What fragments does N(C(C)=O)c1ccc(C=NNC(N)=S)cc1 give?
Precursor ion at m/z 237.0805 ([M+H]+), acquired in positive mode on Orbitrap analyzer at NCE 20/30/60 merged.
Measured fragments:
strong (>30%): 161.071 [C9H9N2O+] 65.038 120.068 [C7H8N2+] 220.055 [C10H10N3OS+] 119.060 [C7H7N2+] 162.079 [C9H10N2O+] 121.076 [C7H9N2+] 134.060 [C8H8NO+]
medium (5-30%): 163.087 [C9H11N2O+] 94.065 [C6H8N+] 93.033 92.049 [C6H6N+] 237.081 [C10H13N4OS+] 122.060 [C7H8NO+] 93.057 [C6H7N+] 178.044 [C8H8N3S+] 43.018 [C2H3O+] 95.049 61.011
